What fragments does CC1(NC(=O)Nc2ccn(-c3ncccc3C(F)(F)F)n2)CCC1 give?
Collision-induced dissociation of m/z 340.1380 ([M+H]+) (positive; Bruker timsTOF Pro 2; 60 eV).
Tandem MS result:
(103.030, 278)
(135.036, 132)
(138.047, 203)
(147.037, 144)
(155.043, 334)
(160.032, 235)
(162.047, 117)
(167.042, 122)
(169.052, 682)
(180.038, 301)
(187.042, 293)
(189.058, 700)
(207.049, 339)
(209.064, 143)
(215.037, 619) [C10H4FN4O+]
(235.043, 999) [C10H5F2N4O+]
Collision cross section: 175.2
